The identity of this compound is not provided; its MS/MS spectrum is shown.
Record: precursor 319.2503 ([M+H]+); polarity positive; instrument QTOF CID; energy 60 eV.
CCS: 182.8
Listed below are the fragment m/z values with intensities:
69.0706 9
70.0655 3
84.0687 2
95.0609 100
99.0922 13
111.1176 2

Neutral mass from [M+H]+: 319.2503 - 1.0073 = 318.2430 Da.
The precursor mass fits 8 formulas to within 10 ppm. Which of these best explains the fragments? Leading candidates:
C15H31FN4O2 -0.3 ppm, 23%
C16H35N2O2P -1.9 ppm, 23%
C18H30N4O +3.3 ppm, 100%
C11H27FN10 +8.2 ppm, 100%
Fragments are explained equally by C18H30N4O and C11H27FN10; identified formula C18H30N4O (+3.3 ppm, RDBE 6).
The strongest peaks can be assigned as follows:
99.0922 C5H11N2+, loss of C13H20N2O
95.0609 C5H7N2+, loss of C13H24N2O
70.0655 C4H8N+, loss of C14H23N3O
69.0706 C5H9+, loss of C13H22N4O
Fragmentation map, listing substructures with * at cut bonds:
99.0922 *CN1CCN(*)CC1
95.0609 *Cc1nccn1C
Confirmed: CCC1CCC(C(=O)N2CCN(Cc3nccn3C)CC2)CC1 (C18H30N4O).
